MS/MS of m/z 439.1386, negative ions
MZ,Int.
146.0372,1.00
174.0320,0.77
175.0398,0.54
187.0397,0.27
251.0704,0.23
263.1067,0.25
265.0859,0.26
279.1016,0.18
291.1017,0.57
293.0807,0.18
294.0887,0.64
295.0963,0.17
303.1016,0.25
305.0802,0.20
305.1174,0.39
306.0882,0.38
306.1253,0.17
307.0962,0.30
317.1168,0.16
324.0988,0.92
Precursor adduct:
[M-H]-
Neutral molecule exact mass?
440.1471
What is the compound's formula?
C24H24O8
Which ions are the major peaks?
324.0988 C19H16O5-; 294.0887 C18H14O4-; 291.1017 C19H15O3-; 174.0320 C10H6O3-; 146.0372 C9H6O2-
Pathway, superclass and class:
Polyketides > Aromatic polyketides > Depsidones
Resolved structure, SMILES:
CC=C(C)c1cc(OC)c(C)c2c1Oc1c(CO)c(O)cc(C(C)=CC(=O)O)c1C(=O)O2
Compound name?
Auranticin A
Organisms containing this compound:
Pycnidiophora aurantiaca
Instrument:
Orbitrap ID-X
Energy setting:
60% (normalized)
